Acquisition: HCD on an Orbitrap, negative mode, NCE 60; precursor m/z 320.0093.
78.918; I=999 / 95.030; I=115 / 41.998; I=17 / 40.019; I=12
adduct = [M-H]-
formula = C15H13BrFNO
smiles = CC(NC(=O)c1ccc(F)cc1)c1ccc(Br)cc1
